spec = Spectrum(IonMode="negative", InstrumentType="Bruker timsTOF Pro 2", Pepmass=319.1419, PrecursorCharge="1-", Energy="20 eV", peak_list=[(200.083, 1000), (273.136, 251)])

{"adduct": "[M+HCOO]-", "formula": "C14H18N4O2", "smiles": "c1cc(C#N)nc(N2CCCC(O)(CC(=O)NC)C2)c1"}
